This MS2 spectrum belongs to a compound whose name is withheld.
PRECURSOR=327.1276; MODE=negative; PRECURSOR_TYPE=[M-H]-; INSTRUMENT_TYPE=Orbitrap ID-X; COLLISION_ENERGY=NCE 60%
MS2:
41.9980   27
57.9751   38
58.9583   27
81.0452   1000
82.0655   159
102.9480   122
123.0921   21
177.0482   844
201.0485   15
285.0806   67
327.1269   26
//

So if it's [M-H]-, the molecule itself is 327.1276 + 1.0073 = 328.1349 Da.
Of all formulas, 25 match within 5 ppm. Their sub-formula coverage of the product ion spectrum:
C15H22FN2O3P -1.0 ppm, 92%
C17H20N4OS -2.8 ppm, 94%
C11H19F3N4O4 -2.9 ppm, 92%
Formula C17H20N4OS matches the most product ion signal (-2.8 ppm, 10 rings plus double bonds).
Working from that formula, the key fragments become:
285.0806 C14H13N4OS-, loss of propene (C3H6)
177.0482 C9H9N2S-, loss of C8H10N2O
81.0452 C4H5N2-, loss of C13H14N2OS
Cleavage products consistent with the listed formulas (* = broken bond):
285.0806 *n1nc(C)cc1C(=O)Nc1nc2c(C)ccc(C)c2s1
177.0482 *Nc1nc2c(C)ccc(C)c2s1
81.0452 *c1cc(C)nn1*
Structure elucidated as N(C(=O)c1cc(C)nn1C(C)C)c1nc2c(C)ccc(C)c2s1; its formula is C17H20N4OS.
